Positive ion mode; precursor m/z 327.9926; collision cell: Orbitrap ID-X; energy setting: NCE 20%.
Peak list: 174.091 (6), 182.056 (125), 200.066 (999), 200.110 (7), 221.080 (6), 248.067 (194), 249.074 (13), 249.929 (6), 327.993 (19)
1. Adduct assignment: [M+H]+
2. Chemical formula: C11H10BrN3O4
3. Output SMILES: Cn1c(NC(=O)c2ccc(Br)o2)cc(=O)n(C)c1=O
